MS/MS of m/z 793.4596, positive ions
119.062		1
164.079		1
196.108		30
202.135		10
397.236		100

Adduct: [2M+H]+
Formula: C21H28N6O2
Groups: methoxy, urea, pyridine, piperidine, pyrazole
Smiles: COCCn1nc(C)c(NC(=O)N2CCC(c3c[nH]c4ncccc34)CC2)c1C
Instrument: Bruker timsTOF Pro 2
Collision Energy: 20/40/60 eV combined
Ccs: 283.2
